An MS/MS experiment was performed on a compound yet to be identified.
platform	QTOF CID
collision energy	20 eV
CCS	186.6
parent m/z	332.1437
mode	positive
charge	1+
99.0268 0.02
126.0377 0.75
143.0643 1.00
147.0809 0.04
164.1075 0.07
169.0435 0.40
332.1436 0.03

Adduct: [M+H]+
Neutral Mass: 331.1354
Precursor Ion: C17H22N3O2S+
Formula: C17H21N3O2S
Rdbe: 9
Smiles: CCc1cnc(CNC(=O)NC2COc3c(C)cccc3C2)s1
